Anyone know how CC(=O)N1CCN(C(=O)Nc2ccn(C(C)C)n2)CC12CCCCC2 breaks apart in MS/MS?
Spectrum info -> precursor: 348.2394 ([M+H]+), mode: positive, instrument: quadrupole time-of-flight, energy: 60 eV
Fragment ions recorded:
peaks <- data.frame(Mz = c(152.083, 126.103, 110.035, 99.056, 95.086, 93.070, 87.057, 86.061, 84.056, 82.041),
  rel = c(3, 2, 100, 25, 17, 4, 16, 41, 12, 9),
  ann = c("C7H10N3O+", "C6H12N3+", "C4H4N3O+", "C4H7N2O+", "C7H11+", "C7H9+", "C3H7N2O+", "C4H8NO+", "C3H6N3+", "C3H4N3+"))
Ion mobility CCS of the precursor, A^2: 188.5
